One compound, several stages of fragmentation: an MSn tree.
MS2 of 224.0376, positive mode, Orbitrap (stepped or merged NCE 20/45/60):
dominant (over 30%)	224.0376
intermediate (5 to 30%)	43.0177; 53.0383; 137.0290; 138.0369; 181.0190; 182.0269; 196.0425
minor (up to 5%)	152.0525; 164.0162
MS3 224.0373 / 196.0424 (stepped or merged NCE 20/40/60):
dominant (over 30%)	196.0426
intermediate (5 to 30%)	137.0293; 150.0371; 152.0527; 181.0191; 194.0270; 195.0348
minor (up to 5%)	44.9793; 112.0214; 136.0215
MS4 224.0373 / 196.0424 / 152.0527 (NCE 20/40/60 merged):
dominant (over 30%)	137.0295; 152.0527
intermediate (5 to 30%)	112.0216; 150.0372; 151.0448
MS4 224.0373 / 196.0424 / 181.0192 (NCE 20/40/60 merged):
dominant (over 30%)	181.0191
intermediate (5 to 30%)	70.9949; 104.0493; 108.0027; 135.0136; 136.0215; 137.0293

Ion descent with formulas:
C10H10NO3S+, minus CO gives C9H10NO2S+, minus CO2 gives C8H10NS+
C10H10NO3S+, minus CO gives C9H10NO2S+, minus CH3 gives C8H7NO2S+
- Which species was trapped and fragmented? [M+H]+
- Deduce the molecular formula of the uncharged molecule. C10H9NO3S
- Which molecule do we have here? 4-methyl-2-(5-methylfuran-2-yl)-1,3-thiazole-5-carboxylic acid
- Structure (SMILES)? c1(C)ccc(-c2nc(C)c(C(=O)O)s2)o1
